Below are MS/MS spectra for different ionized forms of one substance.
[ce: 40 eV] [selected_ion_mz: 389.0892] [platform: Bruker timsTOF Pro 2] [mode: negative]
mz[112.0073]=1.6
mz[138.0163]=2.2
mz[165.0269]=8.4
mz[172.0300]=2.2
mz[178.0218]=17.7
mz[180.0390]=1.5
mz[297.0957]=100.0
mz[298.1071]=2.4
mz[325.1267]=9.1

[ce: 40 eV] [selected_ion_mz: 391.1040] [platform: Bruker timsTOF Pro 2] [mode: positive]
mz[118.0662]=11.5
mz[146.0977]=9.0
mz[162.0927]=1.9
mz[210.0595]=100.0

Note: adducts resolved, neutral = 390.0965 from 389.0892 as [M-H]-, 390.0967 from 391.1040 as [M+H]+.
{"formula": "C18H16F2N4O2S", "fragments": "from the [M+H]+ precursor, 210.0595 C10H12NO2S+", "smiles": "c1c(F)c(F)cc2c(NCc3ccc(N4CCCS4(=O)=O)cc3)ncnc12"}
